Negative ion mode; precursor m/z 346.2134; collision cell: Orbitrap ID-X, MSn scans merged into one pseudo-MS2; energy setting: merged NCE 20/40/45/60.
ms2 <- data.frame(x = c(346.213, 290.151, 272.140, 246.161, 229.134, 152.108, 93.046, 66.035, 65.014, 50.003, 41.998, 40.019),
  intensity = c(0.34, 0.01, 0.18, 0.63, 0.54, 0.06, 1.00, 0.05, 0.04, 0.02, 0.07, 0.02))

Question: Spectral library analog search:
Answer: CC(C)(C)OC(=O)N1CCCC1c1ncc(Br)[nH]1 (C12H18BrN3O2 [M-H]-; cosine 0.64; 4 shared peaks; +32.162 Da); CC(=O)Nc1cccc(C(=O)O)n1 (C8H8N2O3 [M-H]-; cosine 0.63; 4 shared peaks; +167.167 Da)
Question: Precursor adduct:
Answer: [M-H]-
Question: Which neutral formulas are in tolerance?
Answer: C19H29N3O3 (-0.6 ppm), C16H30FN3O4 (-3.9 ppm), C19H32ClF2N (+4.4 ppm); 10 CHNOPSFCl formulas within 5 ppm
Question: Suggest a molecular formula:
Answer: C19H29N3O3
Question: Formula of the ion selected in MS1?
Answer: C19H28N3O3-
Question: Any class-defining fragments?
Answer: 41.998 = cyanate
Question: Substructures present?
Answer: amide, carbamate, pyridine
Question: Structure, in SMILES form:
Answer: CC(NC(=O)OC(C)(C)C)C1CCC(C(=O)Nc2ccncc2)CC1
